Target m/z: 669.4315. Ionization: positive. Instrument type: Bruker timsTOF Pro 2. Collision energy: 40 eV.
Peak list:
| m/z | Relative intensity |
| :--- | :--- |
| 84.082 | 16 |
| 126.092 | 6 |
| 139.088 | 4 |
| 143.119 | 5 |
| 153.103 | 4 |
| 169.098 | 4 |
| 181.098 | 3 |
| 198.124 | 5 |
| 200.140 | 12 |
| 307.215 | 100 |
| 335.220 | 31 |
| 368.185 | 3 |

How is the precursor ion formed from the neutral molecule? [2M+H]+
Neutral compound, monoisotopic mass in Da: 334.2117
Formula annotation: C16H26N6O2
Can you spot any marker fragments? 84.082 = tetrahydropyridinium (piperidine type)
Notes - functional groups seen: amide; piperidine
Annotated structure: CC(=O)NC1CCCN(C(=O)Cn2nnnc2C2CCCCC2)C1
Compound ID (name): N-{1-[2-(5-cyclohexyl-1H-1,2,3,4-tetrazol-1-yl)acetyl]piperidin-3-yl}acetamide
